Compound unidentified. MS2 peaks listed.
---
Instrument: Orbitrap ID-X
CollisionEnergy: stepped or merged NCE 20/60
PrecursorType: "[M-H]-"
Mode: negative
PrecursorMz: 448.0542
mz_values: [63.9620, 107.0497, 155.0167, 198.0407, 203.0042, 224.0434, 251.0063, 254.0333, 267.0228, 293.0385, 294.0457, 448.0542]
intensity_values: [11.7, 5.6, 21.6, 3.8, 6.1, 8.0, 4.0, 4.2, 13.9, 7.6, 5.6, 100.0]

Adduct [M-H]- -> M = 448.0542 + 1.0073 = 449.0615 Da
Elemental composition C18H13F6N3O2S (-4.0 ppm, RDBE 11), picked from 175 formulas within 5 ppm.
Working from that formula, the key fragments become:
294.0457 C11H6F6N3-, loss of C7H6O2S
224.0434 C10H5F3N3-, loss of C8H7F3O2S
203.0042 C5HF6N2-, loss of C13H11NO2S
155.0167 C7H7O2S-, loss of C11H5F6N3
63.9620 O2S-, loss of C18H12F6N3
Substructures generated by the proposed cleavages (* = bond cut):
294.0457 *Nc1ccc(-n2nc(C(F)(F)F)cc2C(F)(F)F)cc1
203.0042 *n1nc(C(F)(F)F)cc1C(F)(F)F
155.0167 *S(=O)(=O)c1ccc(C)cc1
Conclusion: Pyr10, C18H13F6N3O2S, Cc1ccc(S(=O)(=O)Nc2ccc(-n3nc(C(F)(F)F)cc3C(F)(F)F)cc2)cc1.
